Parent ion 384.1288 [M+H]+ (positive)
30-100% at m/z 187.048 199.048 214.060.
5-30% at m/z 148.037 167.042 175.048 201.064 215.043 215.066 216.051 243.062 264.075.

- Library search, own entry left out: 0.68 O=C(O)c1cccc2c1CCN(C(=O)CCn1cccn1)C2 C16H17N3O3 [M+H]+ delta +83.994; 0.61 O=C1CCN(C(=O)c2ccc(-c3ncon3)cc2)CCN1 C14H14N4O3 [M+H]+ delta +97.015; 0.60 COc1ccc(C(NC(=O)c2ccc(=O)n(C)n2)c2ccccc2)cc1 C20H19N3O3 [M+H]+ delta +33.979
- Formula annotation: C16H16F3N5O3
- Structure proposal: CC(=O)Nc1ccc(C(F)(F)F)cc1NC(=O)c1cn(C2CCOC2)nn1
- Exam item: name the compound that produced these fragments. N-[2-acetamido-5-(trifluoromethyl)phenyl]-1-(oxolan-3-yl)-1H-1,2,3-triazole-4-carboxamide
- Instrument: Bruker timsTOF Pro 2
- Energy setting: 60 eV
- CCS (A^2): 181.3
